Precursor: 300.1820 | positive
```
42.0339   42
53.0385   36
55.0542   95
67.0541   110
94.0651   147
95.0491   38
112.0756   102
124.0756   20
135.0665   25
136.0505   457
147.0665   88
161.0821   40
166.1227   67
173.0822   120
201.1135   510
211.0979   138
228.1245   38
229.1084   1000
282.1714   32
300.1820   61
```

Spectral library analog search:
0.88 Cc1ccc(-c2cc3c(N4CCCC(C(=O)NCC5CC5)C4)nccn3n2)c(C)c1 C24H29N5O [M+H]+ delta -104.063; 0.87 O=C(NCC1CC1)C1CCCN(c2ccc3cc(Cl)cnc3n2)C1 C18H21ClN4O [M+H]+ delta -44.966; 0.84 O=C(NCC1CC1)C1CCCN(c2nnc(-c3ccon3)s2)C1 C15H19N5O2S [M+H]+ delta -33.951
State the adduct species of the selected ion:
[M+H]+
Q: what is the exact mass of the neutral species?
299.1746
Give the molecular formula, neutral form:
C16H21N5O
Can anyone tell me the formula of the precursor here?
C16H22N5O+
Assign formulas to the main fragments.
229.1084 C12H13N4O+; 211.0979 C12H11N4+; 201.1135 C11H13N4+; 173.0822 C9H9N4+; 94.0651 C6H8N+
Which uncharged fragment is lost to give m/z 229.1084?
C4H9N
Degrees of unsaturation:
9
Give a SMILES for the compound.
C1CC1CNC(=O)C1CCCN(c2ncnc3[nH]ccc23)C1
MS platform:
Orbitrap ID-X
Which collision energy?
45% (normalized)
